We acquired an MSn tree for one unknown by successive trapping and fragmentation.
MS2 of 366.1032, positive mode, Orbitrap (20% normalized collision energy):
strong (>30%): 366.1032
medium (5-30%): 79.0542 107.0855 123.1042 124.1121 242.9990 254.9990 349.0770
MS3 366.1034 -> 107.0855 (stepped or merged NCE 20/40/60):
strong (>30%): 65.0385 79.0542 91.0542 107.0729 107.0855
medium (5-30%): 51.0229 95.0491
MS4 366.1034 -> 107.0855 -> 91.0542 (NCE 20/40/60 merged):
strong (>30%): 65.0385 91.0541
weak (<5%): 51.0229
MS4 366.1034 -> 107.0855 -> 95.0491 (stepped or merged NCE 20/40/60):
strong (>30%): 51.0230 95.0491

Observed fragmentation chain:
C17H21ClN3O2S+ -(C9H10ClN3O2S)-> C8H11+ -(CH4)-> C7H7+
Ion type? [M+H]+
Determine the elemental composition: C17H20ClN3O2S
Connectivity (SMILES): NCC1CN(S(=O)(=O)c2cccc3c(Cl)ccnc23)C2(CCC2)C1
